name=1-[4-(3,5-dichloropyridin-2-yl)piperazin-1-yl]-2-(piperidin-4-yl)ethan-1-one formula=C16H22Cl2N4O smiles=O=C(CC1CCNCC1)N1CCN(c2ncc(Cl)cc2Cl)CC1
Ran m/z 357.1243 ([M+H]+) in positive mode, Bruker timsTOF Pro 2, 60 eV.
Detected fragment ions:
80.0500 | 0.07 = C5H6N+; 82.0656 | 1.00 = C5H8N+; 83.0493 | 0.11 = C5H7O+; 126.0924 | 0.12 = C7H12NO+; 145.9563 | 0.09 = C5H2Cl2N+; 153.0224 | 0.11; 161.9885 | 0.06; 162.9831 | 0.04 = C5H5Cl2N2+; 186.9836 | 0.08 = C7H5Cl2N2+; 188.9990 | 0.89 = C7H7Cl2N2+; 215.0134 | 0.08 = C9H9Cl2N2+; 216.0084 | 0.05 = C8H8Cl2N3+
Collision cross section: 190.0
